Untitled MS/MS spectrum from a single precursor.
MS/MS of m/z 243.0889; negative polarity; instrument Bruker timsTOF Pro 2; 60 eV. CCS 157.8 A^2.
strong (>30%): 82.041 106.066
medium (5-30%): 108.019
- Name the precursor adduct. [M-H]-
- Determine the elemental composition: C12H12N4O2
- Structure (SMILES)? Cc1cccc(NC(=O)C(=O)Nc2cc[nH]n2)c1
